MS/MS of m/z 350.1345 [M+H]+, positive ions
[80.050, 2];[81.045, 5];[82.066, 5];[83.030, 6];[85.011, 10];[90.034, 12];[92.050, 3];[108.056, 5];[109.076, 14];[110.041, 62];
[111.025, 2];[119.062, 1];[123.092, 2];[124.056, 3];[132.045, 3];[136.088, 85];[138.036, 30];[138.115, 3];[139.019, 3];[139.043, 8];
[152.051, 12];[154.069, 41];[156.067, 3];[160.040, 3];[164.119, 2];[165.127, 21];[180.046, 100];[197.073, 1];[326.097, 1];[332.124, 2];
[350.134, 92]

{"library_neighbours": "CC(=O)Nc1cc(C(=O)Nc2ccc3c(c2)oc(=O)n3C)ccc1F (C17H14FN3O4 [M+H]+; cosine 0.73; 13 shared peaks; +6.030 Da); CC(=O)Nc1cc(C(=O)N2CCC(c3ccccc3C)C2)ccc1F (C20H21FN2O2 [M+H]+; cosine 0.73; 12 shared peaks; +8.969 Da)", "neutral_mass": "349.1260", "formula": "C17H20FN3O2S", "fragments": "180.046 C9H7FNO2+, 154.069 C8H12NS+, 152.051 C8H7FNO+, 138.036 C7H5FNO+, 110.041 C6H5FN+", "smiles": "CC(=O)Nc1cc(C(=O)NCCc2csc(C(C)C)n2)ccc1F", "instrument": "Bruker timsTOF Pro 2", "collision_energy": "20/40/60 eV combined", "ccs": "185.7"}
